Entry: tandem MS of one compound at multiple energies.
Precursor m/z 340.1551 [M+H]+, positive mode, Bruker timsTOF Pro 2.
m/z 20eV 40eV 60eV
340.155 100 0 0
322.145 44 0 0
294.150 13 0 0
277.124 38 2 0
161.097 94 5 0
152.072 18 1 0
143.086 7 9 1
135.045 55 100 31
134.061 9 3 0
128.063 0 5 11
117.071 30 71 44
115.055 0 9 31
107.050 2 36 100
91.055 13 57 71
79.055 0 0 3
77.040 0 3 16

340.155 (C20H22NO4+) dominates at low energy and 107.050 (C7H7O+) at high energy.
Determine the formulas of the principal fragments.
322.145 C20H20NO3+; 294.150 C19H20NO2+; 277.124 C19H17O2+; 161.097 C11H13O+; 152.072 C8H10NO2+; 135.045 C8H7O2+; 128.063 C10H8+; 117.071 C9H9+
Composition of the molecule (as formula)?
C20H21NO4
Predicted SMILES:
O=C(O)c1ccc(CNC(=O)C2CCC(Cc3ccccc3)O2)cc1
Give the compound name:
rac-4-({[(2R,5S)-5-benzyloxolan-2-yl]formamido}methyl)benzoic acid
